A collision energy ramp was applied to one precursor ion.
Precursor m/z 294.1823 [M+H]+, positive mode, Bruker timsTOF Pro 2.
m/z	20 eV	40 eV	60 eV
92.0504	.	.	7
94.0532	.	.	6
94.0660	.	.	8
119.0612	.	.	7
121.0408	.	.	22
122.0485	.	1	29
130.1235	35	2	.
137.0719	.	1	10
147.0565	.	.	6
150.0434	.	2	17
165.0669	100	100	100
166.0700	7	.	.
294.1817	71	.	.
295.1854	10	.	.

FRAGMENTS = 165.0669 C8H9N2O2+, 150.0434 C7H6N2O2+, 130.1235 C7H16NO+, 122.0485 C6H6N2O+, 121.0408 C6H5N2O+
FORMULA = C15H23N3O3
SMILES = CCN(CC1CCCO1)C(=O)Nc1cn(C)c(=O)cc1C
